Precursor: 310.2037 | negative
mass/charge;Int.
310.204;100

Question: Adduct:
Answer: [M-H]-
Question: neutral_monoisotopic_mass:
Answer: 311.2110
Question: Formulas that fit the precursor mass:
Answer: C18H25N5 (-0.1 ppm), C14H30FNO5 (+0.6 ppm), C10H29N7O2S (+2.0 ppm), C15H26FN5O (-3.7 ppm); 6 CHNOPSFCl formulas within 5 ppm
Question: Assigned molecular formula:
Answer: C18H25N5
Question: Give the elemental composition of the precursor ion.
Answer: C18H24N5-
Question: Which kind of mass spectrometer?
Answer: Orbitrap ID-X
Question: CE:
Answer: NCE 20
